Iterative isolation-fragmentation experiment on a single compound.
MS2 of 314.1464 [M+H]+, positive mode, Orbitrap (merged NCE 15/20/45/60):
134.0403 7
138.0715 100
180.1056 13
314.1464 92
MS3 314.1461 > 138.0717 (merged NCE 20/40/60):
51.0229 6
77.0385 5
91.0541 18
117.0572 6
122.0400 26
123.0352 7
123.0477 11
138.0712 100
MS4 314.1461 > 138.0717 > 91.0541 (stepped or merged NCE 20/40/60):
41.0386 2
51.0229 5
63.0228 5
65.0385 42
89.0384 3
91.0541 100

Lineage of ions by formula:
C18H18F2N3+ -(C10H9FN2)-> C8H9FN+ -(CH2FN)-> C7H7+
formula	C18H17F2N3
smiles	N#Cc1ccc(CN2CCN(c3ccccc3F)CC2)c(F)c1
